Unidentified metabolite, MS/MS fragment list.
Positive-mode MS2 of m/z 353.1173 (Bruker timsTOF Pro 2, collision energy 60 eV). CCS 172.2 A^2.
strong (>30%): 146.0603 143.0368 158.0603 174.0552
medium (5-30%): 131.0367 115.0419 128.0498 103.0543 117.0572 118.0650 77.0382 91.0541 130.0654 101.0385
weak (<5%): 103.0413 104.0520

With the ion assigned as [M+H]+, the free molecule has mass 353.1173 - 1.0073 = 352.1100.
Formula: C16H20N2O5S, +2.1 ppm, RDBE 8 (one of 102 candidates at 10 ppm).
How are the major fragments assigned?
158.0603 C10H8NO+, loss of C6H13NO4S
146.0603 C9H8NO+, loss of C7H13NO4S
128.0498 C9H6N+, loss of C7H15NO5S
118.0650 C8H8N+, loss of C8H13NO5S
117.0572 C8H7N+, loss of C8H14NO5S
115.0419 C8H5N+, loss of C8H16NO5S
77.0382 C6H5+, loss of C10H16N2O5S; phenyl
Product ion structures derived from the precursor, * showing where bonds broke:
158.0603 *c1ccc(OC)c2cccnc12
146.0603 *Oc1ccc(*)c2ncccc12
128.0498 *c1ccc(*)c2ncccc12
Hit: 2-[N-(butan-2-yl)-5-methoxyquinoline-8-sulfonamido]acetic acid, C16H20N2O5S, CCC(C)N(CC(=O)O)S(=O)(=O)c1ccc(OC)c2cccnc12
